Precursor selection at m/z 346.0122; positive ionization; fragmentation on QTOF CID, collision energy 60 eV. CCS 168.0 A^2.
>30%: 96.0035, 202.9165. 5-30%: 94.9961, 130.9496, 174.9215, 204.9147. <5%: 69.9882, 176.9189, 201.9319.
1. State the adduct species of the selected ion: [M+H]+
2. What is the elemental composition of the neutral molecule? C13H16BrNO3S
3. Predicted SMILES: Cc1sc(C(=O)N2CCOCC23CCOC3)cc1Br
